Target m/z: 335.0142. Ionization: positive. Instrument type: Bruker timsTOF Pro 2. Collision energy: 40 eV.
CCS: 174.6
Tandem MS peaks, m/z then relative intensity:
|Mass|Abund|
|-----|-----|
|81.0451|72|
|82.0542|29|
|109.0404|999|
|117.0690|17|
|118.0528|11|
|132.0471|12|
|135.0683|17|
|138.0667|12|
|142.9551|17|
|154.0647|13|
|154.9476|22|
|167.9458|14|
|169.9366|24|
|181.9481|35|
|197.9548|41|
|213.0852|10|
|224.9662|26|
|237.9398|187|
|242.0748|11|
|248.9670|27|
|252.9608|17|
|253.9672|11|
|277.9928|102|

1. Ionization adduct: [M+H]+
2. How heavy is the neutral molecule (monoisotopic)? 334.0065
3. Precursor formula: C13H12BrN4O2+
4. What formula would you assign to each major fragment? 81.0451 C4H5N2+
5. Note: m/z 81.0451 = C4H5N2+
6. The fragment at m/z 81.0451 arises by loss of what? C9H7BrN2O2
7. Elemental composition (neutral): C13H11BrN4O2
8. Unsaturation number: 10
9. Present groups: methoxy; benzene ring; pyrazole; aryl bromide
10. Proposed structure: COc1ccc(Br)cc1-c1noc(-c2ccnn2C)n1
